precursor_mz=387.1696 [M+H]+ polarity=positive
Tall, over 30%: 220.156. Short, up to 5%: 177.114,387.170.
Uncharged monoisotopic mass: 386.1622
Which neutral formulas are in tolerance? C12H22F4N8S (-0.3 ppm), C19H23ClN6O (+0.4 ppm), C16H24ClFN6O2 (-2.6 ppm), C24H25ClF2 (+2.7 ppm); 54 CHNOPSFCl formulas within 5 ppm
So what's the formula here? C19H23ClN6O
Write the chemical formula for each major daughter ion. 220.156 C11H18N5+
Deduced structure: Cc1cc(Cl)ccc1NC(=O)N1CCN(C2=CC3=NC(C)CN3C=N2)CC1
Give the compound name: N-(4-CHLORO-2-METHYLPHENYL)-4-{2-METHYL-2H,3H-IMIDAZO[1,2-C]PYRIMIDIN-7-YL}PIPERAZINE-1-CARBOXAMIDE
Which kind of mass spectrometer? Orbitrap ID-X
Which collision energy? NCE 45
